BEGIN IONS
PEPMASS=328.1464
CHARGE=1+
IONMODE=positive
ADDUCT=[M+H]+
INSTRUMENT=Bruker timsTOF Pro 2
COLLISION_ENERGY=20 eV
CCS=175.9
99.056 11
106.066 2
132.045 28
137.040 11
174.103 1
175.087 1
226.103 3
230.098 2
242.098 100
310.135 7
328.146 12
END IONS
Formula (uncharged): C18H18FN3O2
Peak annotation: 310.135 C18H17FN3O+; 242.098 C15H13FNO+; 226.103 C15H13FN+; 137.040 C8H6FO+; 99.056 C4H7N2O+
Best-matching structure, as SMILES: Cc1ccc(F)c(C(=O)Nc2ccccc2CN2CCNC2=O)c1
